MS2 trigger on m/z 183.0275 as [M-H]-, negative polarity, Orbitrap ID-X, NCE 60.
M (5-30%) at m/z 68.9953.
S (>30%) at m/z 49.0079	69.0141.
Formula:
C6H7F3O3
What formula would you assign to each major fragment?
68.9953 CF3-; 49.0079 C4H-
Report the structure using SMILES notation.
O=C(O)C1CCOC1C(F)(F)F
